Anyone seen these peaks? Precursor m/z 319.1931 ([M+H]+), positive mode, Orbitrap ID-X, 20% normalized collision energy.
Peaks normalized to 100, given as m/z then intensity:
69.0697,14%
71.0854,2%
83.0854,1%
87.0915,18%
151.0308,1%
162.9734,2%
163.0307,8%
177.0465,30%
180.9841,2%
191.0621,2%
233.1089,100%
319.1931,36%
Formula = C19H27ClN2
Smiles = CC1(C)CCC(CN2CCNCC2)=C(c2ccc(Cl)cc2)C1
